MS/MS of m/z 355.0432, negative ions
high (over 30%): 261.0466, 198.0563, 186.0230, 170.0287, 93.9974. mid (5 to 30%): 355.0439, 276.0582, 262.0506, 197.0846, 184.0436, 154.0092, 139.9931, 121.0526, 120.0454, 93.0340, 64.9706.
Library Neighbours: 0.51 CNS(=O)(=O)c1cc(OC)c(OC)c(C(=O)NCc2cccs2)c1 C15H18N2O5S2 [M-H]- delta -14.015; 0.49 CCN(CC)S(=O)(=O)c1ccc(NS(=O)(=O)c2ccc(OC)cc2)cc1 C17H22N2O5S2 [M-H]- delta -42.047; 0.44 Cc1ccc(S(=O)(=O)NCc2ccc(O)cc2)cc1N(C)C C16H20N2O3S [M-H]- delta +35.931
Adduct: [M-H]-
Neutral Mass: 356.0501
Formula: C14H16N2O5S2
Precursor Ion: C14H15N2O5S2-
Fragments: 261.0466 C13H11NO3S-; 186.0230 C7H8NO3S-; 170.0287 C7H8NO2S-; 154.0092 C7H6O2S-; 139.9931 C6H4O2S-; 93.9974 CH4NO2S-; 93.0340 C6H5O-; 64.9706 HO2S-
Groups: sulfonamide, benzene ring
Smiles: c1(S(=O)(=O)NC)ccc(Oc2ccc(S(=O)(=O)NC)cc2)cc1
Instrument: Bruker timsTOF Pro 2
Collision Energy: 40 eV
Ccs: 190.2
